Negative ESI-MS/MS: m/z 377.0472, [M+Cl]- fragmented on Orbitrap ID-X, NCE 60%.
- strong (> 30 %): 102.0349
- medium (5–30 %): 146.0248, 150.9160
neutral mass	342.0771
formula	C18H15ClN2O3
fragments	146.0248 C8H4NO2-, 102.0349 C7H4N-
smiles	C(=O)(COC(=O)c1ccc(C#N)cc1)NCCc1ccc(Cl)cc1
